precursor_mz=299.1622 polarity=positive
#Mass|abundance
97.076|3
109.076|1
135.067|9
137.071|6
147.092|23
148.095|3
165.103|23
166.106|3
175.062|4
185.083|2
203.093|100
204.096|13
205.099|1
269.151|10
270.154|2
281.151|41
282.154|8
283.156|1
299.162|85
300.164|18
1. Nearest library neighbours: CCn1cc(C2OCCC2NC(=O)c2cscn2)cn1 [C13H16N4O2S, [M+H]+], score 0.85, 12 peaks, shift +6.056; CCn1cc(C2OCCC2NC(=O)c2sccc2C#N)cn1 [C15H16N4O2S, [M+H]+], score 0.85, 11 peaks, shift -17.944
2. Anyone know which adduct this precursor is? [M+H]+
3. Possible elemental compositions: C15H18N6O (+2.4 ppm), C20H20F2 (+5.4 ppm), C14H25F3OS (-9.7 ppm); 30 CHNOPSFCl formulas within 10 ppm
4. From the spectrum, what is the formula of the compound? C15H18N6O
5. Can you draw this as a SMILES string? Cc1cc(C#N)nc(NC2CCOC2c2cn(C)nc2C)n1
6. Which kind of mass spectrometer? Bruker timsTOF Pro 2
7. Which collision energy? 20 eV
8. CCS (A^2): 165.8
